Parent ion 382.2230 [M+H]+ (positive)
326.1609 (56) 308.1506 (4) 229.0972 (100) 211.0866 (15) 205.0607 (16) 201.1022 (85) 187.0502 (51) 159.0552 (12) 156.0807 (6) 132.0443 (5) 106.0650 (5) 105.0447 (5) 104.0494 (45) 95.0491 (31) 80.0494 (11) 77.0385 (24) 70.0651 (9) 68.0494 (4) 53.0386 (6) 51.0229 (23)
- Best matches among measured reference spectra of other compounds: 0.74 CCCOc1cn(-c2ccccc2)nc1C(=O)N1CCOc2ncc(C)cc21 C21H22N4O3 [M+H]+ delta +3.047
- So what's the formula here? C21H27N5O2
- Detected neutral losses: C4H8 (butene) to 326.1609
- Substructure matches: amide, benzene ring, pyrazole
- Resolved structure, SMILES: CCCOc1cn(-c2ccccc2)nc1C(=O)Nc1cc(C)nn1C(C)(C)C
- Which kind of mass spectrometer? Orbitrap ID-X, MSn scans merged into one pseudo-MS2
- CE: NCE 15/20/40/60 merged
